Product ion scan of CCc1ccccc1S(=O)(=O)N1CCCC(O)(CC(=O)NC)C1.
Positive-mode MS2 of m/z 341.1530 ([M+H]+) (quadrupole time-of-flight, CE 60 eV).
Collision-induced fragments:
77.040 0.48 C6H5+
79.055 0.49 C6H7+
80.051 0.07 C5H6N+
81.071 0.04 C6H9+
94.065 0.05 C6H8N+
96.082 0.15 C6H10N+
103.055 0.46 C8H7+
105.071 1.00 C8H9+
Ion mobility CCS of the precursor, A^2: 173.2
